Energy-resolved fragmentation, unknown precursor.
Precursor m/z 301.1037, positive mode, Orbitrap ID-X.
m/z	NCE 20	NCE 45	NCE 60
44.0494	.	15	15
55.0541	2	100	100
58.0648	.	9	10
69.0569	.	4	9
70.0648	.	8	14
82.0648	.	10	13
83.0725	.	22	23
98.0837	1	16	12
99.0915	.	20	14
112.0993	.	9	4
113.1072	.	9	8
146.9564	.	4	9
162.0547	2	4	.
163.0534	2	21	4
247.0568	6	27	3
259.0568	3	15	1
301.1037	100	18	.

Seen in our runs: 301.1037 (C13H21N2O2S2+) tops the low-energy scan, 55.0541 (C4H7+) tops the high-energy scan.
ADDUCT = [M+H]+
FORMULA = C13H20N2O2S2
SMILES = O=S(=O)(c1cccs1)N1CCCN(C2CCC2)CC1
